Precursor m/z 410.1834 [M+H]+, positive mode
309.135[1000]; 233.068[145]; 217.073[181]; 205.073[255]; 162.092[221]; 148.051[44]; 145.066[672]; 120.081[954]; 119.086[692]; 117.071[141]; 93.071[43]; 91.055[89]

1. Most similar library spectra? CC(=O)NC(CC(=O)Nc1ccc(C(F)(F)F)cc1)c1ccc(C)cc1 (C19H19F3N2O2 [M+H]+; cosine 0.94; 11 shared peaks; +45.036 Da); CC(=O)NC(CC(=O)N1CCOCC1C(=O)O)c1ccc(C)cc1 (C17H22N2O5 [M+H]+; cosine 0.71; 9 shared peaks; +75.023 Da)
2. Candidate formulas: C17H30F2N3O2PS (-0.8 ppm), C21H23N5O4 (+2.7 ppm), C15H25F6N3O3 (-9.5 ppm); 110 CHNOPSFCl formulas within 10 ppm
3. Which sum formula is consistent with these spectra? C21H23N5O4
4. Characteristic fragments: 91.055 = benzyl/tropylium
5. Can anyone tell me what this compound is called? N-{1,3-dimethyl-2,4-dioxo-1H,2H,3H,4H-pyrido[2,3-d]pyrimidin-6-yl}-3-acetamido-3-(4-methylphenyl)propanamide
6. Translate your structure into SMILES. CC(=O)NC(CC(=O)Nc1cnc2c(c1)c(=O)n(C)c(=O)n2C)c1ccc(C)cc1
7. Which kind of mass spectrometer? Bruker timsTOF Pro 2
8. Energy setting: 40 eV
9. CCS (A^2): 205.8
